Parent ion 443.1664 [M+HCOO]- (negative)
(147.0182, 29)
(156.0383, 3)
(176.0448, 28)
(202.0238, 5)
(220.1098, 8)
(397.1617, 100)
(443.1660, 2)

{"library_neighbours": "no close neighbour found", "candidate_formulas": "C12H27FN8O2S2 (-0.1 ppm), C19H33ClF2S2 (+0.4 ppm), C17H21F3N6O2 (+1.0 ppm), C11H26ClF3N6O4 (+6.5 ppm); 116 CHNOPSFCl formulas within 10 ppm", "formula": "C17H21F3N6O2", "smiles": "CC(C)n1cc(C2OCCC2NC(=O)NCc2cnc(C(F)(F)F)nc2)cn1", "instrument": "Bruker timsTOF Pro 2", "collision_energy": "20/40/60 eV combined", "ccs": "201.5"}
